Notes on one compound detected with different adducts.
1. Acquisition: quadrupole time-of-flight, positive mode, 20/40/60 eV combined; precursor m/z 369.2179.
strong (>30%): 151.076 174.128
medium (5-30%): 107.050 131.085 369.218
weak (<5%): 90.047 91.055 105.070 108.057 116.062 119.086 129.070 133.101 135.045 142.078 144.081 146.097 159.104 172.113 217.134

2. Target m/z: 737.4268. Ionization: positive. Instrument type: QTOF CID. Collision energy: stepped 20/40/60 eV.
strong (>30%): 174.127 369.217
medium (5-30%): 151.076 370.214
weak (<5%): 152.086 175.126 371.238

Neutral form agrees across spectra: 368.2106 from 369.2179 as [M+H]+, 368.2098 from 737.4268 as [2M+H]+.
{"formula": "C22H28N2O3", "fragments": "from the [M+H]+ precursor, 174.128 C12H16N+; 151.076 C9H11O2+; 131.085 C10H11+; 107.050 C7H7O+; 91.055 C7H7+", "smiles": "COc1ccc(CNC(=O)C(C)N2CCc3cc(C)ccc3C2)cc1OC"}
